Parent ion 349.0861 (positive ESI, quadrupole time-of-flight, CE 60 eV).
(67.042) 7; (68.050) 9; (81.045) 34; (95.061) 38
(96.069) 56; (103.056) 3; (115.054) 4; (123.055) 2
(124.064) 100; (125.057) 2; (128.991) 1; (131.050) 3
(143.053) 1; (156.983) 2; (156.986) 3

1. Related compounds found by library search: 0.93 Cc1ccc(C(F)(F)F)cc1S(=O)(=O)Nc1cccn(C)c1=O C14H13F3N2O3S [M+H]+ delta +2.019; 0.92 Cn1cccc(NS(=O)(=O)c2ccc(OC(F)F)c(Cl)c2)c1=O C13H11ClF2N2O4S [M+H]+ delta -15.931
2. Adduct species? [M+H]+
3. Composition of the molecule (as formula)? C16H16N2O5S
4. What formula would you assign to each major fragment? 124.064 C6H8N2O+; 115.054 C9H7+; 96.069 C5H8N2+; 95.061 C5H7N2+; 81.045 C4H5N2+; 68.050 C4H6N+; 67.042 C4H5N+
5. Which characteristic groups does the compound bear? carboxylic acid; sulfonamide; benzene ring; pyridine
6. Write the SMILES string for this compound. Cn1cccc(NS(=O)(=O)c2cc(C(=O)O)cc3c2CCC3)c1=O
